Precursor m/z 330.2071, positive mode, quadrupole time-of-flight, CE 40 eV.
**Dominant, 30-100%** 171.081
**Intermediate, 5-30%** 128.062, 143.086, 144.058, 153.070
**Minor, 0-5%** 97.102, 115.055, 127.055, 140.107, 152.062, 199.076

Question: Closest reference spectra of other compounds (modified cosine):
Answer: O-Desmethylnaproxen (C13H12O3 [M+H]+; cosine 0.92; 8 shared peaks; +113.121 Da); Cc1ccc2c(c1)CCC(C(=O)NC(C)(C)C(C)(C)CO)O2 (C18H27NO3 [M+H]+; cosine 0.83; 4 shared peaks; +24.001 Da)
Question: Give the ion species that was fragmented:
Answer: [M+H]+
Question: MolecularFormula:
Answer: C20H27NO3
Question: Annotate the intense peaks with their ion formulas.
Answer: 171.081 C12H11O+, 153.070 C12H9+, 144.058 C10H8O+, 143.086 C11H11+, 128.062 C10H8+, 127.055 C10H7+
Question: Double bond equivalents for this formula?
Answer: 8
Question: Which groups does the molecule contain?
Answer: amide; alcohol; benzene ring
Question: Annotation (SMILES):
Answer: O=C(NC(CC)(CC)CCO)C(C)Oc1cccc2ccccc12
